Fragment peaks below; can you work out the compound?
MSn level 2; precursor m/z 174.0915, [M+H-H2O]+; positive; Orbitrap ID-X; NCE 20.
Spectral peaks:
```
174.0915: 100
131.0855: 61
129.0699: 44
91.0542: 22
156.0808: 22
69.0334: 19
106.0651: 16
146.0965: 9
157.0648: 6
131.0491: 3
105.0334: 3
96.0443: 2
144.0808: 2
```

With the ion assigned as [M+H-H2O]+, the free molecule has mass 174.0915 + 17.0033 = 191.0948.
A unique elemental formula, C11H13NO2, is obtained at 5 ppm (+0.8 ppm; RDBE 6).
Identify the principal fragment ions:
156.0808 C11H10N+, loss of water (H2O)
146.0965 C10H12N+, loss of carbon monoxide (CO)
131.0855 C10H11+, loss of CHNO
129.0699 C10H9+, loss of CH3NO
106.0651 C7H8N+, loss of C4H4O
91.0542 C7H7+, loss of C4H5NO; benzyl/tropylium
69.0334 C4H5O+, loss of C7H7N
Interpreted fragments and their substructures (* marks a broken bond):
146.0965 *C1CCNC1c1ccccc1
106.0651 *NC(*)c1ccccc1
91.0542 *C(*)c1ccccc1
The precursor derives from 2-phenylpyrrolidine-3-carboxylic acid (C11H13NO2), SMILES O=C(O)C1CCNC1c1ccccc1.
